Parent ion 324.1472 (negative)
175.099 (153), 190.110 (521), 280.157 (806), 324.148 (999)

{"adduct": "[M-H]-", "formula": "C17H19N5O2", "name": "4-[({3-tert-butyl-[1,2,4]triazolo[4,3-b]pyridazin-6-yl}amino)methyl]benzoic acid", "smiles": "CC(C)(C)c1nnc2ccc(NCc3ccc(C(=O)O)cc3)nn12", "instrument": "Bruker timsTOF Pro 2", "collision_energy": "20 eV", "ccs": "197.7"}
